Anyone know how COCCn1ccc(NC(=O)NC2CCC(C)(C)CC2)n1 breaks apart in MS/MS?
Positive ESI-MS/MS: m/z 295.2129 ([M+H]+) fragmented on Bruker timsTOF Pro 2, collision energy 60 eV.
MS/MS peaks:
big peaks [over 30%]: [136.051 [C6H6N3O+],110.072 [C5H8N3+],110.035 [C4H4N3O+]]
mid-size peaks [5 to 30%]: [118.041 [C6H4N3+],108.056 [C5H6N3+],93.045 [C5H5N2+],84.056 [C3H6N3+],81.045 [C4H5N2+]]
